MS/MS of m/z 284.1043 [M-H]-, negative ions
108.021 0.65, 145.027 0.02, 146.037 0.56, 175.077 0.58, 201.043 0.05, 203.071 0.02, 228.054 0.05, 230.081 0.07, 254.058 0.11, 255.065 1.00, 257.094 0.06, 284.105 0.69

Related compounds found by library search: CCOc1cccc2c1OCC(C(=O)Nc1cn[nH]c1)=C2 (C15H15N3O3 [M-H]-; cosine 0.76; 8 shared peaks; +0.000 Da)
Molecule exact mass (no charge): 285.1113
Possible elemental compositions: C15H15N3O3 (+0.8 ppm), C12H16FN3O4 (-3.2 ppm), C10H16ClN7O (+3.8 ppm), C14H20ClNO3 (-5.6 ppm), C11H21ClFNO4 (-9.6 ppm); 29 CHNOPSFCl formulas within 10 ppm
What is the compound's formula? C15H15N3O3
Structure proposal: CCOc1ccc2c(c1)C=C(C(=O)Nc1cn[nH]c1)CO2
Which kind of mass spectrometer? Bruker timsTOF Pro 2
CE: 20 eV
CCS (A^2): 173.2
